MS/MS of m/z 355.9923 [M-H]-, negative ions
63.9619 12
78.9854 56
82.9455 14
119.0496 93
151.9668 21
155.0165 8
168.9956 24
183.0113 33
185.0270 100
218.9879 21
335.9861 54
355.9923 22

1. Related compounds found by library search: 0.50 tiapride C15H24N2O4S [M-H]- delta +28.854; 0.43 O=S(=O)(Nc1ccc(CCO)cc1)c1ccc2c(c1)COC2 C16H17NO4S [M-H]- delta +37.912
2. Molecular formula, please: C12H14Cl2FNO4S
3. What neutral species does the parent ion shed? FH (hydrogen fluoride) to 335.9861
4. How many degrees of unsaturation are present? 5
5. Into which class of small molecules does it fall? Benzene and substituted derivatives / Benzenesulfonyl compounds
6. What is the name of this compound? Florfenicol
7. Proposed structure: CS(=O)(=O)c1ccc(C(O)C(CF)NC(=O)C(Cl)Cl)cc1
8. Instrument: Orbitrap ID-X
9. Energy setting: merged NCE 15/20/60
